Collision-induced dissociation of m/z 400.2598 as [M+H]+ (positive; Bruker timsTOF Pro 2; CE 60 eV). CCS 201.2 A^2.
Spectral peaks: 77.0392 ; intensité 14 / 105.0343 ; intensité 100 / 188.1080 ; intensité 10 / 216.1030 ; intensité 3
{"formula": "C23H33N3O3", "smiles": "CC(C)(NC(=O)C1CCCN(C(=O)c2ccccc2)C1)C(=O)NCC1CCCC1"}
